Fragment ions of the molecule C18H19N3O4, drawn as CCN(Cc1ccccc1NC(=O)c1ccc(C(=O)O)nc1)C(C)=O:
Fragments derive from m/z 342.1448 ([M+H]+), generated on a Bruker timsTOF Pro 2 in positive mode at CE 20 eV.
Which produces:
255.0771 (100, C14H11N2O3+), 211.0871 (40, C13H11N2O+), 342.1450 (23, C18H20N3O4+), 175.1240 (8, C11H15N2+), 300.1345 (7, C16H18N3O3+), 237.0665 (6, C14H9N2O2+), 282.1233 (5, C16H16N3O2+), 106.0654 (3, C7H8N+)
Collision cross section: 183.5
